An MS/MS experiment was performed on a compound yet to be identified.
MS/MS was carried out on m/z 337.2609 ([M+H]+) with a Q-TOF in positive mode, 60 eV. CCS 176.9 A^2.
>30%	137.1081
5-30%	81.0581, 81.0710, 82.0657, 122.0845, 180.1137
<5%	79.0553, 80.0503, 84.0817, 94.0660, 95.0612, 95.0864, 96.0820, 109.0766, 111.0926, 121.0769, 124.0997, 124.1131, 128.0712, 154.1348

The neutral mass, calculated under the [M+H]+ assumption, is 337.2609 - 1.0073 = 336.2536 Da.
11 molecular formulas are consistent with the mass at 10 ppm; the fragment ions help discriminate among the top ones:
C11H32N10S +1.2 ppm, 23%
C18H32N4O2 +3.3 ppm, 100%
C13H30F2N8 -7.5 ppm, 27%
C11H29FN10O +7.9 ppm, 32%
C23H32N2 -8.7 ppm, 94%
C23H32N2 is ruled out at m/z 180.1137, a fragment that C18H32N4O2 explains as C9H14N3O+.
Selected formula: C18H32N4O2 (error +3.3 ppm, RDBE 5).
Annotated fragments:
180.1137 C9H14N3O+, loss of C9H19NO
137.1081 C8H13N2+, loss of C10H20N2O2
122.0845 C7H10N2+, loss of C11H23N2O2
96.0820 C6H10N+, loss of C12H23N3O2
82.0657 C5H8N+, loss of C13H25N3O2
81.0710 C6H9+, loss of C12H24N4O2
81.0581 C5H7N+, loss of C13H26N3O2
80.0503 C5H6N+, loss of C13H27N3O2
79.0553 C6H7+, loss of C12H26N4O2
Answer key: 2-(hydroxymethyl)-2-(2-methylpropyl)-N-[2-(1,3,5-trimethyl-1H-pyrazol-4-yl)ethyl]pyrrolidine-1-carboxamide (C18H32N4O2); SMILES C(Cc1c(C)nn(C)c1C)NC(=O)N1CCCC1(CO)CC(C)C
